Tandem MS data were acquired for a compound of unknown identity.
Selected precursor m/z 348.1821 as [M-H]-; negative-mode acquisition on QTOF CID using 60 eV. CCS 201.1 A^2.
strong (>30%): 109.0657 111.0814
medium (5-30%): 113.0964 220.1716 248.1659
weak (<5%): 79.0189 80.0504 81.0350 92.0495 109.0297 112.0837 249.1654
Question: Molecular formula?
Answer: C19H27NO5
Question: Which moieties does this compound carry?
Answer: carboxylic acid, amide, piperidine, furan
Question: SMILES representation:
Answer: Cc1cc(C(=O)N2CCC(OC3CCC(C)CC3)CC2)oc1C(=O)O
